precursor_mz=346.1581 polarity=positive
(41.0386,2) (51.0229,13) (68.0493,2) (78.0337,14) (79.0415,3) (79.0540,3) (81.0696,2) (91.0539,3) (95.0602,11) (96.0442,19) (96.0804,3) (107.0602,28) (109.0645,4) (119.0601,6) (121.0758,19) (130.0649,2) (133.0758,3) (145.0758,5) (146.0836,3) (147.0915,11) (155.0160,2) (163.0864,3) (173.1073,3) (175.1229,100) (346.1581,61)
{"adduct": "[M+H]+", "neutral_mass": "345.1511", "candidate_formulas": "C10H19N9O5 (-0.3 ppm), C18H23N3O2S (-0.8 ppm), C26H19N (-2.7 ppm), C12H29Cl2N5S (-3.6 ppm); 28 CHNOPSFCl formulas within 5 ppm", "formula": "C18H23N3O2S", "fragments": "175.1229 C11H15N2+; 121.0758 C7H9N2+; 107.0602 C6H7N2+", "smiles": "c1ccc(C)cc1S(=O)(=O)NCC1CCN(c2ccccn2)CC1", "instrument": "Orbitrap ID-X, MSn scans merged into one pseudo-MS2", "collision_energy": "NCE 20/40/45/60 merged"}
